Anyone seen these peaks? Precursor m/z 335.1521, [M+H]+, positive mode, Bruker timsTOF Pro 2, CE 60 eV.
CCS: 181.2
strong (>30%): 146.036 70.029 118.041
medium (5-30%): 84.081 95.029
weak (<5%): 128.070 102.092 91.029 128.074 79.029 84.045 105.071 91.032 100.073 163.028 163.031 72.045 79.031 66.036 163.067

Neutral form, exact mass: 334.1441. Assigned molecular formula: C16H19FN4O3. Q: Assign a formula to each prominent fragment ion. 95.029 C6H4F+, 84.081 C5H10N+, 70.029 C3H4NO+. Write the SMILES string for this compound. n1c(-c2cccc(F)c2)noc1C(C)NC(=O)N1CCOC(C)C1.
